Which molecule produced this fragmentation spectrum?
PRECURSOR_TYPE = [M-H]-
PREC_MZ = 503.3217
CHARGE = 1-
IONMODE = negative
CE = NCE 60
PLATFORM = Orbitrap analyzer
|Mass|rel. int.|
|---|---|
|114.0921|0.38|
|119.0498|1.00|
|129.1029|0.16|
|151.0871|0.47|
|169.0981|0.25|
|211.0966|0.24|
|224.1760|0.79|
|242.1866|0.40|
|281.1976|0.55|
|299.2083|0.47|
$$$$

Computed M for [M-H]-: 503.3217 + 1.0073 = 504.3290
Entry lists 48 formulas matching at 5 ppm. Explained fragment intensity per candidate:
C20H41FN10O4 -1.3 ppm, 100%
C21H45N8O4P -2.3 ppm, 100%
C22H45ClN8O3 -2.7 ppm, 100%
C22H44N6O7 +3.6 ppm, 100%
C27H44N4O5 -4.4 ppm, 100%
No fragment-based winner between C27H44N4O5 and C22H44N6O7; C27H44N4O5 is assigned (-4.4 ppm, RDBE 8).
Which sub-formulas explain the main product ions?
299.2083 C14H27N4O3-, loss of C13H16O2
281.1976 C14H25N4O2-, loss of C13H18O3
224.1760 C12H22N3O-, loss of C15H21NO4
151.0871 C8H11N2O-, loss of C19H32N2O4
119.0498 C8H7O-, loss of C19H36N4O4
Cleaved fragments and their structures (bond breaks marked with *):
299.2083 *NC(*)C(=O)NC(C(=O)NCCCCCC(N)=O)C(C)CC
119.0498 *C(*)Cc1ccc(O)cc1
Name: dihexa; Formula: C27H44N4O5; SMILES: CCCCCC(=O)NC(Cc1ccc(O)cc1)C(=O)NC(C(=O)NCCCCCC(N)=O)C(C)CC
